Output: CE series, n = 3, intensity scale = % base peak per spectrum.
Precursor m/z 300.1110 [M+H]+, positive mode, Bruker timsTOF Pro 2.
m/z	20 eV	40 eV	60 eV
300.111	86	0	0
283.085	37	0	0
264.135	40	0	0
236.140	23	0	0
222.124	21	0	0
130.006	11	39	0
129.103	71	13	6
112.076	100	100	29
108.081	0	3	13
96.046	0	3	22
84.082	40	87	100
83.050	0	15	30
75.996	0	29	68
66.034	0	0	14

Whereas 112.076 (C6H10NO+) is the most intense fragment under gentle conditions, 84.082 (C5H10N+) prevails under harsh ones.
Fragments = 283.085 C13H16ClN2O3+; 264.135 C13H18N3O3+; 236.140 C12H18N3O2+; 222.124 C11H16N3O2+; 130.006 C5H5ClNO+; 129.103 C6H13N2O+; 112.076 C6H10NO+; 108.081 C7H10N+
Formula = C13H18ClN3O3
Smiles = Cc1noc(Cl)c1CCC(=O)N1CC(C)C(C(N)=O)C1
